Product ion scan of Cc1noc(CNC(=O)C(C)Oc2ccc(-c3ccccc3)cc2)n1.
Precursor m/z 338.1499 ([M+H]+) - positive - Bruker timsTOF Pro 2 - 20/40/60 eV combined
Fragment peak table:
- Medium: 140.0824 [C6H10N3O+], 141.0721 [C11H9+], 169.1017 [C13H13+], 170.0732, 179.0859 [C14H11+]
- Tall: 152.0625 [C12H8+], 153.0700 [C12H9+], 197.0972 [C14H13O+]
